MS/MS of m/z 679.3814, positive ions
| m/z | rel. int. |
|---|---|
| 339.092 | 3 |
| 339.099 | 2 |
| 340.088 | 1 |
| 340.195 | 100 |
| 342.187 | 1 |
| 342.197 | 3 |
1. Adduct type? [2M+H]+
2. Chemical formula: C18H29NO3S
3. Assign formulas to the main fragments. 340.195 C18H30NO3S+
4. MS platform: Bruker timsTOF Pro 2
5. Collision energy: 20 eV
6. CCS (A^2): 245.8
